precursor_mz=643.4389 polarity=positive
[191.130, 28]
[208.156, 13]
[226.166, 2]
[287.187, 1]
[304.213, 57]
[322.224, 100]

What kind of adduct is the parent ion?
[2M+H]+
Which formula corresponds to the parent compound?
C16H27N5O2
Unsaturation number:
6
Q: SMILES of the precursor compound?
CC1CC(C(=O)NCC2CC(c3nnc(N(C)C)[nH]3)CC2O)C1
Which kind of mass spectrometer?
Bruker timsTOF Pro 2
Energy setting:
20/40/60 eV combined
CCS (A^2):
264.2
